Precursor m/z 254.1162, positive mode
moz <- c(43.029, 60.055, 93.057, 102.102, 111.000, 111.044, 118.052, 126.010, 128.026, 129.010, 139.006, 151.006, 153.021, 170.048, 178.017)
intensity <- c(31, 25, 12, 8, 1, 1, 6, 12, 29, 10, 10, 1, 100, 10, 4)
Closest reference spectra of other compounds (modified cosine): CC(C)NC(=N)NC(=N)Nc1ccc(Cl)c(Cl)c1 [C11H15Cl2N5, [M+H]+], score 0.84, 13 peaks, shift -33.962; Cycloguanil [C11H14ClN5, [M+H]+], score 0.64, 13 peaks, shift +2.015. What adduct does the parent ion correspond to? [M+H]+. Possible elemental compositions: C11H15F4NO (-0.2 ppm), C9H12FN7O (+0.7 ppm), C11H16ClN5 (-2.0 ppm), C9H20FN3S2 (+2.6 ppm), C6H13F2N7O2 (-3.8 ppm); 9 CHNOPSFCl formulas within 5 ppm. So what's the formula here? C11H16ClN5. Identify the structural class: Organic nitrogen compounds > Organonitrogen compounds > Guanidines. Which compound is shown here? chlorguanide. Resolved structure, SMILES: CC(C)N=C(N)N=C(N)Nc1ccc(Cl)cc1. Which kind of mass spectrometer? Orbitrap ID-X. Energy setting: 60% (normalized).
